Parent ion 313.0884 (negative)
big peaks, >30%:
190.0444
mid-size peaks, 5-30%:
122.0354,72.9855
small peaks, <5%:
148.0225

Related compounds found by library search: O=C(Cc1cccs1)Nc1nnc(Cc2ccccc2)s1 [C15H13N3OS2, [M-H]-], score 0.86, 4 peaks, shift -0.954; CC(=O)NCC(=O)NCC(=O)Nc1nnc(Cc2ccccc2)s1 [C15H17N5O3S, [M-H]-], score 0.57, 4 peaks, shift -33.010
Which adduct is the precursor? [M-H]-
Give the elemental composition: C14H14N6OS
Proposed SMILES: O=C(NCc1cc[nH]n1)Nc1nnc(Cc2ccccc2)s1
What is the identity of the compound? 1-(5-benzyl-1,3,4-thiadiazol-2-yl)-3-[(1H-pyrazol-3-yl)methyl]urea
Which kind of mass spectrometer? Bruker timsTOF Pro 2
Which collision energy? 20/40/60 eV combined
CCS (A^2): 190.2
